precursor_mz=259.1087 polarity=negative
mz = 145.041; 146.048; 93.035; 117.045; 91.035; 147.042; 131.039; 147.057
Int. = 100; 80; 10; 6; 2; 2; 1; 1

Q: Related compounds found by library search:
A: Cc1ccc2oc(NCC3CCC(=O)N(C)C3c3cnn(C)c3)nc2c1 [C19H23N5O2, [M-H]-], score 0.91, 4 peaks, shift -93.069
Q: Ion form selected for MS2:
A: [M-H]-
Q: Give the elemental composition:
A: C14H16N2O3
Q: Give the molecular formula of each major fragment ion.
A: 146.048 C8H6N2O-; 145.041 C8H5N2O-; 117.045 C7H5N2-; 93.035 C6H5O-
Q: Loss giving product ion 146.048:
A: C6H9O2
Q: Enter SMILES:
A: Cc1ccc2oc(N3CCCC(C(=O)O)C3)nc2c1
Q: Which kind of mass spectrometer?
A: Bruker timsTOF Pro 2
Q: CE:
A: 60 eV
Q: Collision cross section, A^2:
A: 171.1
